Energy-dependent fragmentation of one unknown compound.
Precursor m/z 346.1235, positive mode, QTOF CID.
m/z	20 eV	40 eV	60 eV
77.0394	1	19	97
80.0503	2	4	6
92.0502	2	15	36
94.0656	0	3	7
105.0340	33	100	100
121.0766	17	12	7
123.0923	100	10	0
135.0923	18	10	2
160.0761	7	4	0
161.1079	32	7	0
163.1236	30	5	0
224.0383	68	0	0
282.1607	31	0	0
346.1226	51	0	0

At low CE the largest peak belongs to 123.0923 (C7H11N2+); by high CE, 105.0340 (C7H5O+) is largest.
1. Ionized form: [M+H]+
2. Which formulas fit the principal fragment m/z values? 224.0383 C10H10NO3S+, 123.0923 C7H11N2+, 121.0766 C7H9N2+, 105.0340 C7H5O+, 92.0502 C6H6N+, 77.0394 C6H5+
3. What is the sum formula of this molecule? C17H19N3O3S
4. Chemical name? 1-benzoyl-N-methyl-N-[(pyridin-2-yl)methyl]azetidine-3-sulfonamide
5. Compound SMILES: C1C(S(=O)(=O)N(C)Cc2ccccn2)CN1C(=O)c1ccccc1
